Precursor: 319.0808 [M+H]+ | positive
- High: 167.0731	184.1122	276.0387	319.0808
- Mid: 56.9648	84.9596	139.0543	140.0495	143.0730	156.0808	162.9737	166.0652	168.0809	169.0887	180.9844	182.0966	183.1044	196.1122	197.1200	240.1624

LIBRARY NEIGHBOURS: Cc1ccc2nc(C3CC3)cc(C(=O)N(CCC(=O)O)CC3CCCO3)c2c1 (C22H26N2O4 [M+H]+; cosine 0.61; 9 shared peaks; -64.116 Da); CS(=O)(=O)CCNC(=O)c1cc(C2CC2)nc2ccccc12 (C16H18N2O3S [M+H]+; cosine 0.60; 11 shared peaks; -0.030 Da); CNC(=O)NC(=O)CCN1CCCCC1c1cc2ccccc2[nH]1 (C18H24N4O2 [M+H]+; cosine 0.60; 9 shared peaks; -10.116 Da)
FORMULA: C16H19BrN2
FRAGMENTS: 276.0387 C14H15BrN+; 240.1624 C16H20N2+; 197.1200 C14H15N+; 196.1122 C14H14N+; 184.1122 C13H14N+; 169.0887 C12H11N+; 168.0809 C12H10N+; 167.0731 C12H9N+
RDBE: 8
SMILES: CCN1CCn2c3c(c4cc(Br)ccc42)CCCC31
NAME: Antidepressant agent 1
INSTRUMENT: Orbitrap ID-X, MSn scans merged into one pseudo-MS2
COLLISION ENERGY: stepped or merged NCE 20/30/40/60
